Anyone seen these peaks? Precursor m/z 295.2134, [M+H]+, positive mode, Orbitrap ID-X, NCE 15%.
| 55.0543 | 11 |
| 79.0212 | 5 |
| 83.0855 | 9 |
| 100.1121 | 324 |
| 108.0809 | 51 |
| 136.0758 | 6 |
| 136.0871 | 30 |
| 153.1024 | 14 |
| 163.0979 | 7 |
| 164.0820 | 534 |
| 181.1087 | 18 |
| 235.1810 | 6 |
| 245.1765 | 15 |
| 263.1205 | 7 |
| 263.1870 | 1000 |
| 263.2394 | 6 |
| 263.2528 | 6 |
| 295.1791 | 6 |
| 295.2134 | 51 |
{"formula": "C15H26N4O2", "precursor_ion": "C15H27N4O2+", "fragments": "263.1870 C14H23N4O+, 164.0820 C8H10N3O+, 100.1121 C6H14N+", "rdbe": "5", "groups": "amide; methoxy", "smiles": "CCC(CC)(CNC(=O)C1(Cc2cn[nH]n2)CCC1)OC"}
